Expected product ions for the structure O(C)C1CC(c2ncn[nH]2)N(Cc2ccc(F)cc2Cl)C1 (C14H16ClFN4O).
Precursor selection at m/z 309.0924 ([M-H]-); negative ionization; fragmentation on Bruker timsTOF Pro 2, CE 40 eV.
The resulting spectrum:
strong (>30%): 81.0321 95.0301 [C6H4F-] 181.0778
medium (5-30%): 118.0407 [C6H4N3-] 122.0356 [C5H4N3O-] 160.0559 [C10H7FN-] 206.0741 [C12H13ClN-]
weak (<5%): 107.0487 138.0339 165.0701
Ion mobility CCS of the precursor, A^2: 180.5
